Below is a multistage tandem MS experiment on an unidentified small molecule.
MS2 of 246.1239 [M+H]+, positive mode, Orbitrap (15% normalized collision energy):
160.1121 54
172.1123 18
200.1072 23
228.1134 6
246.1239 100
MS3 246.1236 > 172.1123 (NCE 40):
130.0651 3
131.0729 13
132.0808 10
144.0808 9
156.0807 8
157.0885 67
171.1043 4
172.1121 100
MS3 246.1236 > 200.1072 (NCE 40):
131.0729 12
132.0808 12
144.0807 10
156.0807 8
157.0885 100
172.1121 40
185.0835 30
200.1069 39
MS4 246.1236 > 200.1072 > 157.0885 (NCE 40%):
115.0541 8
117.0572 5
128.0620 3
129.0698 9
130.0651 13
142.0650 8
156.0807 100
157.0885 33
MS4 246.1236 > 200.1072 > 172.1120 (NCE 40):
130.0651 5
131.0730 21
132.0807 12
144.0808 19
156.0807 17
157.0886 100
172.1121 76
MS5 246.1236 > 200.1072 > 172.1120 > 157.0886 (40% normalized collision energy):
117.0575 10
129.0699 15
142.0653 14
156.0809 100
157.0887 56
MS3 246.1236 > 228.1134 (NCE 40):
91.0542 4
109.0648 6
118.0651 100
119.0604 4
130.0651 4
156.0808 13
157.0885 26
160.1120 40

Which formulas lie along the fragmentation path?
C13H16N3O2+ -(H2N2O)-> C13H14NO+ -(C2H3O)-> C11H11N+
C13H16N3O2+ -(H2N2O)-> C13H14NO+ -(CO)-> C12H14N+ -(CH3)-> C11H11N+
C13H16N3O2+ -(H2O)-> C13H14N3O+
formula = C13H15N3O2
smiles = Cc1ccc(-n2nnc(C(=O)O)c2C(C)C)cc1
